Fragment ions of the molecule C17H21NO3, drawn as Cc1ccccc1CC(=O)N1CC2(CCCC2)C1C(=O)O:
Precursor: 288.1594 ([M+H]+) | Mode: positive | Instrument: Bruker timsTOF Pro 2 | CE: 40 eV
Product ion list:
77.039[0.15]
79.055[0.17]
93.070[0.04]
103.054[0.04]
105.070[1.00]
110.097[0.95]
121.066[0.03]
156.102[0.09]
